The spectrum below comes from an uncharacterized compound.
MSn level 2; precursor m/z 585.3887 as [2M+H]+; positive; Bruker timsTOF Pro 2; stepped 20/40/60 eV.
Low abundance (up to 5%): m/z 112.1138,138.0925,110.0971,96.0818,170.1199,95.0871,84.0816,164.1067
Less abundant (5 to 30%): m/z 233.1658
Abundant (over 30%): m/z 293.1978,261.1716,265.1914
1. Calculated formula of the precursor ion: C30H49N8O4+
2. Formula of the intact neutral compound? C15H24N4O2
3. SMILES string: COC1(C)CCCN(C(=O)C2CCc3[nH]nnc3C2)CC1
